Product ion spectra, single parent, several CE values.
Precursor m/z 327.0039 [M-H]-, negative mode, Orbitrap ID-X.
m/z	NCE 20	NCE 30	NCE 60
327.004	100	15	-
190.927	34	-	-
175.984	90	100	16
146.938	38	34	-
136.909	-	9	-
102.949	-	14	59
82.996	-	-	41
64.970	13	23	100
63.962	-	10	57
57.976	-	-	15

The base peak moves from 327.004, C11H11N4O2S3-, at the lowest energy to 64.970, HO2S-, at the highest.
What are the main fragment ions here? 82.996 C4H3S-, 64.970 HO2S-, 63.962 O2S-. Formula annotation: C11H12N4O2S3. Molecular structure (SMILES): Cc1nn2c(S(=O)(=O)NCc3cccs3)c(C)nc2s1. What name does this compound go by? 2,6-DIMETHYL-N-[(THIOPHEN-2-YL)METHYL]IMIDAZO[2,1-B][1,3,4]THIADIAZOLE-5-SULFONAMIDE.
